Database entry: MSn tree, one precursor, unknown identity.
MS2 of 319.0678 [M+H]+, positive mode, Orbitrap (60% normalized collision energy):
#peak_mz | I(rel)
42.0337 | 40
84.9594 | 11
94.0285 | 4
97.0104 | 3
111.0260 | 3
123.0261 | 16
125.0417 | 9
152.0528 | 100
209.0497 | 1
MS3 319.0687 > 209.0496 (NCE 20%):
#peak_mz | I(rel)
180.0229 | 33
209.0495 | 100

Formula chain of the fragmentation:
C14H15N4OS2+ -(C6H6S)-> C8H9N4OS+
Q: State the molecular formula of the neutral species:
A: C14H14N4OS2
Q: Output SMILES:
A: s1c(CN2CCc3sccc3C2)nn2c(=O)cc(C)nc12
